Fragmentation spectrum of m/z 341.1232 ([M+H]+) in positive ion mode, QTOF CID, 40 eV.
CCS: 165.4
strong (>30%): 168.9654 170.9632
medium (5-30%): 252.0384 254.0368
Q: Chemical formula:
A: C16H25BrN2O
Q: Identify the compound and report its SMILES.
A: CCC(CO)NC1CCN(Cc2ccccc2Br)CC1
Q: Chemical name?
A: 2-({1-[(2-bromophenyl)methyl]piperidin-4-yl}amino)butan-1-ol
